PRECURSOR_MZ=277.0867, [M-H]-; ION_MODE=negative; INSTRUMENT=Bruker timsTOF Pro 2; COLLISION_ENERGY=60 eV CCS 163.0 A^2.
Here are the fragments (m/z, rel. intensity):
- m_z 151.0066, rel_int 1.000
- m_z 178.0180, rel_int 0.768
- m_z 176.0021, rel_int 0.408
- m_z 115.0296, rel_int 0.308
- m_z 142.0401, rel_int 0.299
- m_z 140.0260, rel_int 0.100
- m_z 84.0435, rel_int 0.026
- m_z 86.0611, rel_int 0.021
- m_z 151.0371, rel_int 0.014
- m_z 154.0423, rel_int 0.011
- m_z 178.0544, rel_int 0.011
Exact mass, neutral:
278.0934
Molecular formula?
C13H15ClN4O
Key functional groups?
amide; aniline nitrogen; benzene ring; pyrimidine; aryl chloride
SMILES:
C(C)(C)(CNc1ncnc2cc(Cl)ccc12)C(N)=O
